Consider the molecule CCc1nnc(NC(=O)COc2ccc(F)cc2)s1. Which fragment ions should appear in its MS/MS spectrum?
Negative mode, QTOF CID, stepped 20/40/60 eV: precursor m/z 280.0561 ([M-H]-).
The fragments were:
91.019:58 [C6H3O-] 111.026:999 [C6H4FO-] 112.982:28 [C3HN2OS-] 128.029:64 [C4H6N3S-] 129.013:42 135.037:256 151.021:32 193.042:660 222.051:135 [C10H9FN3S-] 280.057:690 [C12H11FN3O2S-]
CCS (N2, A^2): 165.2
